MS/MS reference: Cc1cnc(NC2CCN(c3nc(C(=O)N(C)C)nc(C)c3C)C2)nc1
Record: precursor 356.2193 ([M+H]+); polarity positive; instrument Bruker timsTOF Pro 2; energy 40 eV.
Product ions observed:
162.104=1.000 = C9H12N3+
247.156=0.838 = C13H19N4O+
174.104=0.658 = C10H12N3+
356.220=0.465 = C18H26N7O+
283.168=0.429 = C15H19N6+
134.072=0.413 = C7H8N3+
255.137=0.358 = C13H15N6+
163.101=0.256 = C8H11N4+
219.125=0.174 = C11H15N4O+
195.125=0.169 = C9H15N4O+
207.125=0.161 = C10H15N4O+
145.077=0.151 = C9H9N2+
122.073=0.127 = C6H8N3+
175.102=0.122
133.078=0.108 = C8H9N2+
185.083=0.107 = C10H9N4+
